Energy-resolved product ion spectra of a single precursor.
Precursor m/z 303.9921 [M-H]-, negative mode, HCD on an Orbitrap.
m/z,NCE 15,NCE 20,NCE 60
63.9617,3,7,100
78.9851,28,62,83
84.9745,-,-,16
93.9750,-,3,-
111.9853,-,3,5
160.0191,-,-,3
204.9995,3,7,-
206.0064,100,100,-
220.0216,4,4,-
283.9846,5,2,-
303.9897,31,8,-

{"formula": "C11H9F2NO3S2", "smiles": "CS(=O)(=O)Nc1sccc1Oc1ccc(F)cc1F"}
